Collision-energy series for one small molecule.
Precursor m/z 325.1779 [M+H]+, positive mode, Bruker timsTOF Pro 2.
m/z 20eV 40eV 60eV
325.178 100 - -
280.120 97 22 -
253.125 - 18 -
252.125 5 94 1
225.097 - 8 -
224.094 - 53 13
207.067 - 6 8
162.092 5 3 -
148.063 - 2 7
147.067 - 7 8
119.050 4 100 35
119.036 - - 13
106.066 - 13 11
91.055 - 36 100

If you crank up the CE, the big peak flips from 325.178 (C17H21N6O+) to 91.055 (C7H7+).
Which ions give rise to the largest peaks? 280.120 C15H14N5O+, 252.125 C14H14N5+, 224.094 C12H10N5+, 119.050 C8H7O+, 119.036 C5H3N4+, 106.066 C7H8N+, 91.055 C7H7+. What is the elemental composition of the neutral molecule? C17H20N6O. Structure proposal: N(C)(C)C(=O)c1cccc(CNc2ncnc3c2ncn3CC)c1.
